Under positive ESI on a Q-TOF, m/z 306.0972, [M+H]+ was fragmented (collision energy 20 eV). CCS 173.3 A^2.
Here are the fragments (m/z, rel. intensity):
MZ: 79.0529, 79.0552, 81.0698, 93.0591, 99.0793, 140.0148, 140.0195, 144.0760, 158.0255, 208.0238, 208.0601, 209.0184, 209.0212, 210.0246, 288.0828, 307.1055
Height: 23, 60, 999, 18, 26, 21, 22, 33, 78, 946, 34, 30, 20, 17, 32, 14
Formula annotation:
C13H17F2NO3S
Write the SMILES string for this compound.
O=S(=O)(c1ccc(NC2CCC(O)CC2)cc1)C(F)F
